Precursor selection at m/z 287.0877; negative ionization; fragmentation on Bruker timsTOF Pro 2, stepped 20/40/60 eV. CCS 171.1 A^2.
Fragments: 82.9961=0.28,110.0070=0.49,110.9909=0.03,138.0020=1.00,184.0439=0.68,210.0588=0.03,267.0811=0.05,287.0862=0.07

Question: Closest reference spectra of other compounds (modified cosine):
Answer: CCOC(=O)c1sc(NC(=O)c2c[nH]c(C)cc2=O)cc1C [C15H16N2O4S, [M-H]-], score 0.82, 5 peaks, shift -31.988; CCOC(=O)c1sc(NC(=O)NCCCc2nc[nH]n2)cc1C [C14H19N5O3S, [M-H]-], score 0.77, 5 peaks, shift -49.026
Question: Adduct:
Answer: [M-H]-
Question: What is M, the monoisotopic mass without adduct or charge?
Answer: 288.0944
Question: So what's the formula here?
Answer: C12H17FN2O3S
Question: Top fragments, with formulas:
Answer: 267.0811 C12H15N2O3S-, 184.0439 C8H10NO2S-, 138.0020 C6H4NOS-, 110.9909 C5H3OS-, 110.0070 C5H4NS-
Question: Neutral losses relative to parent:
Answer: FH (hydrogen fluoride) to 267.0811
Question: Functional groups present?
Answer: ester, urea, thiophene
Question: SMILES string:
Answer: C(=O)(OCC)c1sc(NC(=O)NCCCF)cc1C
